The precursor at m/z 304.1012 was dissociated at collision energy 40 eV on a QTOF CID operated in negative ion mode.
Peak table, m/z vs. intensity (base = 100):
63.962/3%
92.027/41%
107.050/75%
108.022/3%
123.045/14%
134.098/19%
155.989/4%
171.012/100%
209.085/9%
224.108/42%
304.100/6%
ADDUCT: [M-H]-
FORMULA: C16H19NO3S
SMILES: CCc1cccc(C)c1NS(=O)(=O)c1cccc(OC)c1
